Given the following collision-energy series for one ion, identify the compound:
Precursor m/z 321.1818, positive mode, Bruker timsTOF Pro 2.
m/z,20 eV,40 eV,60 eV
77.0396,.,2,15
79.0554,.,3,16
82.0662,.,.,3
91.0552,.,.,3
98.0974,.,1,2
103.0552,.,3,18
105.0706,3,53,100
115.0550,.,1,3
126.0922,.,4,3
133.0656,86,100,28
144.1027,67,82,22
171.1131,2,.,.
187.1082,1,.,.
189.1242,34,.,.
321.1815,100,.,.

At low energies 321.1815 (C17H25N2O4+) dominates the spectrum; 105.0706 (C8H9+) does so at high energies.
1. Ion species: [M+H]+
2. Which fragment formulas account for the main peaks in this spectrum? 189.1242 C8H17N2O3+, 144.1027 C7H14NO2+, 133.0656 C9H9O+, 105.0706 C8H9+, 103.0552 C8H7+, 79.0554 C6H7+, 77.0396 C6H5+
3. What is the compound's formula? C17H24N2O4
4. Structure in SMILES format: CC(C(=O)NC1CCOc2ccccc21)N1CC(O)CC1CO
